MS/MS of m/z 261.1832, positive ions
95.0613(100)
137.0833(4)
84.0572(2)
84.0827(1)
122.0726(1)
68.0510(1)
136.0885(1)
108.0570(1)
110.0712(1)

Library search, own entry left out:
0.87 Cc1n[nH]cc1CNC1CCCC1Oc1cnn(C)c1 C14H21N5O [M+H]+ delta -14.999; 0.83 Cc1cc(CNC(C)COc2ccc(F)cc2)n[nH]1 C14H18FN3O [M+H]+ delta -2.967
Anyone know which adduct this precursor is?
[M+H]+
Neutral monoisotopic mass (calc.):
260.1749
Top-ranked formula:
C13H20N6
Looking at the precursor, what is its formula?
C13H21N6+
What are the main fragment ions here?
137.0833 C6H9N4+, 95.0613 C5H7N2+
What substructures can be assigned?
tertiary amine, piperidine, pyrazole
Compound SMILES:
Cc1nc(C2CCCCN2Cc2ccnn2C)n[nH]1
Instrument:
Bruker timsTOF Pro 2
CE:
60 eV
